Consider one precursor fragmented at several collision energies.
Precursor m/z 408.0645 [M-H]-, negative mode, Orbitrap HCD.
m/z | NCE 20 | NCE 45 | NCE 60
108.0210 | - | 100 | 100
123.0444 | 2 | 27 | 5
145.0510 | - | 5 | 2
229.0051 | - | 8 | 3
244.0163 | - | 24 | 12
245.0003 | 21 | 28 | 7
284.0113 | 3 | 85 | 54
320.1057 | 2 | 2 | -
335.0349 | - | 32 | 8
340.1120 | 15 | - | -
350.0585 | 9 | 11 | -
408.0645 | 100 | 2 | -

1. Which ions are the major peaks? 350.0585 C20H13ClNO3-; 284.0113 C15H7ClNO3-; 244.0163 C13H7ClNO2-; 123.0444 C7H7O2-
2. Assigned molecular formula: C22H16ClNO5
3. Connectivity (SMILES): COc1ccc(OCC(=O)Nc2ccc3c(=O)c4cccc(Cl)c4oc3c2)cc1
